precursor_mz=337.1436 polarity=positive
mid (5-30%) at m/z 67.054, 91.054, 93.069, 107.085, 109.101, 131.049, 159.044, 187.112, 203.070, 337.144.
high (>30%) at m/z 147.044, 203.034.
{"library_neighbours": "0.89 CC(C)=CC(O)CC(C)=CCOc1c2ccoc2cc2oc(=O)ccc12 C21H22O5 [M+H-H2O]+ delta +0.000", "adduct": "[M+H]+", "candidate_formulas": "C12H22FN4O4P (+0.2 ppm), C21H20O4 (+0.5 ppm), C9H21ClN10S (+1.0 ppm), C14H17F5N4 (-3.0 ppm), C11H21FN6O3S (-5.0 ppm); 31 CHNOPSFCl formulas within 5 ppm", "formula": "C21H20O4", "class": "Coumarins and derivatives", "np_class": "Shikimates and Phenylpropanoids > Coumarins > Furocoumarins", "smiles": "C(COc1c2ccoc2cc2oc(=O)ccc12)=C(C)CC=CC(=C)C", "name": "Anhydronotoptol", "reported_from": "Hansenia weberbaueriana, Hansenia forbesii", "instrument": "Orbitrap ID-X", "collision_energy": "NCE 20/30/60 merged"}
